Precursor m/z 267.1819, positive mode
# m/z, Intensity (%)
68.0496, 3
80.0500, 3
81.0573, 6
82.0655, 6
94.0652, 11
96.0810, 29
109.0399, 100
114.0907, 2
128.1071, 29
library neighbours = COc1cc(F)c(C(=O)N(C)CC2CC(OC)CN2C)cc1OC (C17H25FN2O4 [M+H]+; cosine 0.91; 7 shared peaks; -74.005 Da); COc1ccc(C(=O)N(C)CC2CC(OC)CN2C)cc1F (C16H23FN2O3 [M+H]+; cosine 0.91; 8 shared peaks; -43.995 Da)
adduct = [M+H]+
formula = C13H22N4O2
smiles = C(=O)(c1cnn(C)c1)N(C)CC1CC(OC)CN1C
instrument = Bruker timsTOF Pro 2
collision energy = 40 eV
ccs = 159.4
